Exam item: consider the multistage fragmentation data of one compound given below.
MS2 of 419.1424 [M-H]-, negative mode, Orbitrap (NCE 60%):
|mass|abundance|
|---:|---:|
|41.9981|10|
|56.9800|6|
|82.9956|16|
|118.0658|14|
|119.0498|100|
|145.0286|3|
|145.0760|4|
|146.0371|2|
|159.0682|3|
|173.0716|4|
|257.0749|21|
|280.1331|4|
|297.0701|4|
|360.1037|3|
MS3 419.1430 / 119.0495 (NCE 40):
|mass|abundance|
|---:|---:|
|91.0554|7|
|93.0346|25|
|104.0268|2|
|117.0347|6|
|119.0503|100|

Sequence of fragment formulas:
C24H23N2O3S-, minus C16H16N2O2S gives C8H7O-
Molecular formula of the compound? C24H24N2O3S. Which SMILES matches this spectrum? COc1ccc(CCC(=O)Nc2ccc3c(c2)CN(C(=O)c2cccs2)CC3)cc1.
